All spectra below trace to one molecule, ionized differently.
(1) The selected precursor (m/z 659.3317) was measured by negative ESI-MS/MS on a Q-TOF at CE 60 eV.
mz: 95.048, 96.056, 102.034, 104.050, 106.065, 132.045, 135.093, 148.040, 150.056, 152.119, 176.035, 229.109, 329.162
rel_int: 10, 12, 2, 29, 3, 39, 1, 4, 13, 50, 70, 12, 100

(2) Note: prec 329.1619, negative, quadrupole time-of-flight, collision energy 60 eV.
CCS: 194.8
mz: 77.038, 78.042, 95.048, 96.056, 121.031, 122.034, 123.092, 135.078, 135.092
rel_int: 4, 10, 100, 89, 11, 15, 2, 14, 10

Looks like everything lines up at 330.1695 from 659.3317 as [2M-H]-, 330.1692 from 329.1619 as [M-H]- neutral.
FORMULA	C17H22N4O3
FRAGMENTS	from the [2M-H]- precursor, 329.162 C17H21N4O3-, 176.035 C9H6NO3-, 152.119 C8H14N3-, 132.045 C8H6NO-, 104.050 C7H6N-
SMILES	Cc1c(NC(=O)NCc2cccc(C(=O)O)c2)cnn1CC(C)C
